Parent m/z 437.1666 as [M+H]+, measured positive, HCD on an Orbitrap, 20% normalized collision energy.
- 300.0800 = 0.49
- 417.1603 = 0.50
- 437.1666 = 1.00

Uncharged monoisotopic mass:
436.1583
From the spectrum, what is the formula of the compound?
C18H19F3N8O2
Which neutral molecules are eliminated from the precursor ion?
FH (hydrogen fluoride) to 417.1603
Substructure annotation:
pyrrolidine, pyrimidine, trifluoromethyl
Structural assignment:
Cn1c(N2CC3CN(c4ccc5nnc(C(F)(F)F)n5n4)CC3C2)cc(=O)n(C)c1=O
